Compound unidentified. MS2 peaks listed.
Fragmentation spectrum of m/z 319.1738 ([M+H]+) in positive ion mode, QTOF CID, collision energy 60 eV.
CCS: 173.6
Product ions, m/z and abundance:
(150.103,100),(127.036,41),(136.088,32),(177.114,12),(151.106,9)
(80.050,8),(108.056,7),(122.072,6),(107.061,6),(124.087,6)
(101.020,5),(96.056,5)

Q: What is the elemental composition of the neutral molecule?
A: C17H20F2N4
Q: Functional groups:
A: tertiary amine; aniline nitrogen; benzene ring; piperazine; pyrazole; aryl fluoride
Q: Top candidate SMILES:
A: Fc1ccc(CN2CCN(c3cc(C4CC4)n[nH]3)CC2)cc1F
